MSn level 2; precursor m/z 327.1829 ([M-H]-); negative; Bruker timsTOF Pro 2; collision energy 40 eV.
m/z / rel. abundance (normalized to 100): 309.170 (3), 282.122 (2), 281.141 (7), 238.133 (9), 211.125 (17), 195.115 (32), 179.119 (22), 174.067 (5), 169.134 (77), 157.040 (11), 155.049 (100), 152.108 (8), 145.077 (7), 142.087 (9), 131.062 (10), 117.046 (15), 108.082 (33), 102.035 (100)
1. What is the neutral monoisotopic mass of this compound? 328.1899
2. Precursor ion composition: C18H23N4O2-
3. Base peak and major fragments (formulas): 169.134 C9H17N2O-; 108.082 C7H10N-; 102.035 C7H4N-
4. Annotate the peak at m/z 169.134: C9H17N2O-
5. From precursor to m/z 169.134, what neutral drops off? C9H6N2O
6. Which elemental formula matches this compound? C18H24N4O2
7. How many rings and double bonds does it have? 9
8. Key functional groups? amide, aniline nitrogen, nitrile, benzene ring
9. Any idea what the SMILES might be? CCNC(=O)C1(NC(=O)CNc2ccc(C#N)cc2)CCCCC1
